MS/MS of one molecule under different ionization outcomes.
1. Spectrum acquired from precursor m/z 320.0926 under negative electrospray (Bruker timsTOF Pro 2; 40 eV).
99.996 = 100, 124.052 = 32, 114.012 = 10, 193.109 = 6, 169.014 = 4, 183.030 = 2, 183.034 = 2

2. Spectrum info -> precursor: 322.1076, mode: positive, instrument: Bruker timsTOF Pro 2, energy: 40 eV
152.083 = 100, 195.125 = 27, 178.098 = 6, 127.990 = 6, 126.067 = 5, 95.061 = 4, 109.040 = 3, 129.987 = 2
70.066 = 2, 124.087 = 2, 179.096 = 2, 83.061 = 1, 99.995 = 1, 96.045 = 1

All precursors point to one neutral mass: 321.0999 from 320.0926 as [M-H]-; 321.1003 from 322.1076 as [M+H]+.
Question: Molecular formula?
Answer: C14H16ClN5O2
Question: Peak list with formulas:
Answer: from the [M+H]+ precursor, 195.125 C9H15N4O+; 178.098 C9H12N3O+; 152.083 C7H10N3O+; 127.990 C5H3ClNO+; 126.067 C5H8N3O+
Question: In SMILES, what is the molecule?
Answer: n1c(OC)ccnc1N1CCN(C(=O)c2cc(Cl)c[nH]2)CC1
